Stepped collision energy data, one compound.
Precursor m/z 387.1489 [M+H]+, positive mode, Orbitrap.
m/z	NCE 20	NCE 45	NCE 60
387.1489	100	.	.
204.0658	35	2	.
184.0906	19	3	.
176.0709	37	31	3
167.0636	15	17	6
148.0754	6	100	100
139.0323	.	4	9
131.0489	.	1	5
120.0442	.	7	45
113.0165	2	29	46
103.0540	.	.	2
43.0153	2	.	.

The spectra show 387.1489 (C19H23N4O3S+) as the strongest signal at low energy, with 148.0754 (C9H10NO+) taking its place at high energy.
1. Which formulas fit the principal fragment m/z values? 204.0658 C11H10NO3+, 184.0906 C8H14N3S+, 176.0709 C10H10NO2+, 167.0636 C8H11N2S+, 148.0754 C9H10NO+, 120.0442 C7H6NO+, 113.0165 C4H5N2S+
2. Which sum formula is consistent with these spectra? C19H22N4O3S
3. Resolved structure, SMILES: CC1Oc2ccccc2N(CC(=O)NC2CCN(c3nccs3)CC2)C1=O
